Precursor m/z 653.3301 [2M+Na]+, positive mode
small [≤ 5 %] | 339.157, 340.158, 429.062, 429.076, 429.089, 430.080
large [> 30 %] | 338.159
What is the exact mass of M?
315.1695
Best-fit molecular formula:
C16H21N5O2
Top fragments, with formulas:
338.159 C16H21N5NaO2+
Which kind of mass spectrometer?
Bruker timsTOF Pro 2
Collision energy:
20 eV
Collision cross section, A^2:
236.1
